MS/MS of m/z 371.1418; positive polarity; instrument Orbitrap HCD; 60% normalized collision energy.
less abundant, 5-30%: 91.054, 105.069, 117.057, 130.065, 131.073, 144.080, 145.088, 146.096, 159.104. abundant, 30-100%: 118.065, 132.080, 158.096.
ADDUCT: [M+H]+
NEUTRAL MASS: 370.1351
PRECURSOR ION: C20H23N2O3S+
FRAGMENTS: 158.096 C11H12N+, 132.080 C9H10N+, 118.065 C8H8N+
FORMULA: C20H22N2O3S
SMILES: c1cc(C)ccc1N1C(=O)N(c2cccc(C)c2C)C2CS(=O)(=O)CC21
